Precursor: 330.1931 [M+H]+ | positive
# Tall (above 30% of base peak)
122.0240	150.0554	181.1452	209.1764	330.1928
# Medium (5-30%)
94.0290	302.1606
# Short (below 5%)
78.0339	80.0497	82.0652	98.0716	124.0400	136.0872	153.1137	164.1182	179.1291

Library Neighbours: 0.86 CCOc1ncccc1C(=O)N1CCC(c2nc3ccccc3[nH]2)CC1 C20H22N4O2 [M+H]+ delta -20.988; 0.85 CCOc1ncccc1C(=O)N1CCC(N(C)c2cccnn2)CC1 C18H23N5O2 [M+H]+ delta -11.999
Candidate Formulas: C17H23N5O2 (+2.0 ppm), C16H27NO6 (+6.0 ppm), C13H29ClFN3O3 (-7.1 ppm), C15H22F3N5 (+9.4 ppm); 26 CHNOPSFCl formulas within 10 ppm
Formula: C17H23N5O2
Precursor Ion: C17H24N5O2+
Smiles: CCOc1ncccc1C(=O)N1CCC(c2nncn2CC)CC1
Instrument: Bruker timsTOF Pro 2
Collision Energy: 20/40/60 eV combined
Ccs: 174.8
